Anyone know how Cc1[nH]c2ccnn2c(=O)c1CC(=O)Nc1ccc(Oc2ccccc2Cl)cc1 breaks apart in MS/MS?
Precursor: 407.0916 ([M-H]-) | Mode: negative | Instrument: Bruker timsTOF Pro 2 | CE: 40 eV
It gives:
**over 30%** 188.047 [C9H6N3O2-]; 162.067 [C8H8N3O-]; 160.052 [C8H6N3O-]
**5 to 30%** 407.091 [C21H16ClN4O3-]; 132.046 [C8H6NO-]
**up to 5%** 300.043; 272.048; 218.038 [C12H9ClNO-]; 132.057 [C7H6N3-]; 108.021; 106.067 [C7H8N-]
Ion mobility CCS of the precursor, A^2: 204.3
